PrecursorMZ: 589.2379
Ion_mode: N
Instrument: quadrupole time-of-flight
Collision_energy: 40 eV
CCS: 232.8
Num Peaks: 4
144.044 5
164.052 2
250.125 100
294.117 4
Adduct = [2M-H]-
Neutral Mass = 295.1220
Formula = C15H18FNO4
Smiles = O=C(O)Cc1ccc(NC(=O)COC2CCCC2)cc1F
